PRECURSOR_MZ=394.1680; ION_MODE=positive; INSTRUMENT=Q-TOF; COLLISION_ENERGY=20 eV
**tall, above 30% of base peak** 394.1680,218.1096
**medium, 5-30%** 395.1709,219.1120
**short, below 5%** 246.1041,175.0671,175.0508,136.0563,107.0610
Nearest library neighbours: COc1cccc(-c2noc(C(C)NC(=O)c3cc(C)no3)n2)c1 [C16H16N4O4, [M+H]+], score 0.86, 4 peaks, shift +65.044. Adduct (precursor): [M+H]+. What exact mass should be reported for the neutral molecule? 393.1601. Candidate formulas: C21H20FN5O2 (+1.6 ppm), C16H21ClFN9 (+3.8 ppm), C11H28ClN5O8 (-4.9 ppm), C14H25FN5O5P (+7.6 ppm); 101 CHNOPSFCl formulas within 10 ppm. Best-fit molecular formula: C21H20FN5O2. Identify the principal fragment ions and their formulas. 218.1096 C12H13FN3+. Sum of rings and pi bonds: 14. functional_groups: methoxy; benzene ring; pyrazole; aryl fluoride. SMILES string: COc1ccc(-c2noc(C(C)Nc3cnn(-c4ccccc4F)c3C)n2)cc1.
